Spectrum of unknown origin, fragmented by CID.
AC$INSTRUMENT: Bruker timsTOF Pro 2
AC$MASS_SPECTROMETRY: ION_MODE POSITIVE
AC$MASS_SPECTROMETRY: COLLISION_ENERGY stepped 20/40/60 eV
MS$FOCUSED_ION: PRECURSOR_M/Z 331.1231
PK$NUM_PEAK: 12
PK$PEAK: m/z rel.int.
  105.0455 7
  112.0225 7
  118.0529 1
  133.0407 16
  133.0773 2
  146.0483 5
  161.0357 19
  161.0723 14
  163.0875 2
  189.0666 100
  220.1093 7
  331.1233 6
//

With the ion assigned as [M+H]+, the free molecule has mass 331.1231 - 1.0073 = 330.1158.
68 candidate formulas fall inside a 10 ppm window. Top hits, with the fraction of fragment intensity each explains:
C9H18N10S2 +0.3 ppm, 100%
C16H18N4O2S +2.4 ppm, 100%
C11H19ClN8S +4.9 ppm, 100%
Spectrum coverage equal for C16H18N4O2S and C9H18N10S2. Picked C16H18N4O2S, +2.4 ppm, RDBE 10.
Working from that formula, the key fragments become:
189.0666 C10H9N2O2+, loss of C6H10N2S
161.0723 C9H9N2O+, loss of C7H10N2OS
161.0357 C8H5N2O2+, loss of C8H14N2S
133.0407 C7H5N2O+, loss of C9H14N2OS
112.0225 C5H6NS+, loss of C11H13N3O2
Best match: 1-ethyl-N-methyl-2-oxo-N-[2-(1,3-thiazol-2-yl)ethyl]-2,3-dihydro-1H-1,3-benzodiazole-5-carboxamide (C16H18N4O2S), SMILES CCn1c(=O)[nH]c2cc(C(=O)N(C)CCc3nccs3)ccc21
